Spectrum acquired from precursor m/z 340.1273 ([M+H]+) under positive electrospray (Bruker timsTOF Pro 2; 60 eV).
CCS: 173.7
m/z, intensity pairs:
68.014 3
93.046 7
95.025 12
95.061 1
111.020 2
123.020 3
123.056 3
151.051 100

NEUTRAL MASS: 339.1195
PRECURSOR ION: C16H17F3N3O2+
FRAGMENTS: 151.051 C7H7N2O2+
FORMULA: C16H16F3N3O2
RDBE: 9
GROUPS: amide, benzene ring, pyrazole, trifluoromethyl
NAME: N-ethyl-N-[4-(trifluoromethyl)phenyl]-5H,6H,7H-pyrazolo[3,2-b][1,3]oxazine-2-carboxamide
SMILES: O=C(c1cc2n(n1)CCCO2)N(CC)c1ccc(C(F)(F)F)cc1
